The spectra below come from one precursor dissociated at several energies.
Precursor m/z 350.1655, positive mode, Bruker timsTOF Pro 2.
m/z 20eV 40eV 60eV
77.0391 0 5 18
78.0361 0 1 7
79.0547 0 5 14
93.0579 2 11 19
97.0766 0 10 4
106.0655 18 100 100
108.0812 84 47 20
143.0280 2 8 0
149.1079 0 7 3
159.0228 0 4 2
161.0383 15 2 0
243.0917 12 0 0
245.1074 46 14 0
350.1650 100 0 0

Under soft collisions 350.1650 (C16H24N5O2S+) leads; under hard collisions 106.0655 (C7H8N+) leads.
{"adduct": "[M+H]+", "formula": "C16H23N5O2S", "smiles": "Cc1ncccc1CN1CCN(S(=O)(=O)c2cn(C)c(C)n2)CC1"}
